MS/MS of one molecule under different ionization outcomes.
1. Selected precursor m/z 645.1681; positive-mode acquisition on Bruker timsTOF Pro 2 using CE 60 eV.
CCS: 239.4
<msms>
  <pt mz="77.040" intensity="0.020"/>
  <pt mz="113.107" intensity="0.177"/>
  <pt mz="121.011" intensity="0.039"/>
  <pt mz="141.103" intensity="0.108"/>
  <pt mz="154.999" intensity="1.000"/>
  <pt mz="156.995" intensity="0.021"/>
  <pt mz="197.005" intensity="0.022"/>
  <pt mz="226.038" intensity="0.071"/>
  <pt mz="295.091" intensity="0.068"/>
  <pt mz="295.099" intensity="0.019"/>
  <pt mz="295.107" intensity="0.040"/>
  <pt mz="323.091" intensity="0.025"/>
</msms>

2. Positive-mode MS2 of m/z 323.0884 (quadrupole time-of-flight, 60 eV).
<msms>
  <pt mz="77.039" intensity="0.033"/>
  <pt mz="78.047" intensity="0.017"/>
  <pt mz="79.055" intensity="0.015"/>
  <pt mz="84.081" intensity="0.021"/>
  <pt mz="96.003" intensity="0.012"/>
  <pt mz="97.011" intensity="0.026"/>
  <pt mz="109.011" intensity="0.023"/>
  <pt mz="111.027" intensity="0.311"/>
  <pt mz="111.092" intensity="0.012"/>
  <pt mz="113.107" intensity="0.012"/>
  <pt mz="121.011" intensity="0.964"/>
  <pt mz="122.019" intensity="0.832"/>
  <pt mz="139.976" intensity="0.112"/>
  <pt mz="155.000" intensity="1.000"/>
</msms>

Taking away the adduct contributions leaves 322.0804 from 645.1681 as [2M+H]+; 322.0811 from 323.0884 as [M+H]+.
{"formula": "C15H18N2O2S2", "fragments": "from the [2M+H]+ precursor, 154.999 C7H7S2+; 141.103 C7H13N2O+; 121.011 C7H5S+; 113.107 C6H13N2+", "smiles": "C1(N2CCN(C(=O)C3SCCc4sccc43)CC2=O)CC1"}
